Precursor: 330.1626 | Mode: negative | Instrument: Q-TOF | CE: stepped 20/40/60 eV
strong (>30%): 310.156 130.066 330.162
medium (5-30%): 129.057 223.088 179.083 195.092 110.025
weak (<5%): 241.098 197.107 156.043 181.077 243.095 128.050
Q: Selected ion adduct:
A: [M-H]-
Q: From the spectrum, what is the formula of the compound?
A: C18H22FN3O2
Q: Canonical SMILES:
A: O=C(C1CC(F)CN1Cc1cccc2cc[nH]c12)N1CCOCC1
